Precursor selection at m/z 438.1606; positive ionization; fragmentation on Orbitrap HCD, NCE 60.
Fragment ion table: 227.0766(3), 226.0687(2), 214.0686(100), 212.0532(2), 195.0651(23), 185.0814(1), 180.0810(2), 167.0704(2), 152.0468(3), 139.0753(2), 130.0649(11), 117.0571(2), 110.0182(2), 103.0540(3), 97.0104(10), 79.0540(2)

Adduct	[M]+
Formula	C24H26N2O4S
Smiles	COc1cc(C(=O)NCC(c2cccs2)N2CCc3ccccc32)cc(OC)c1OC
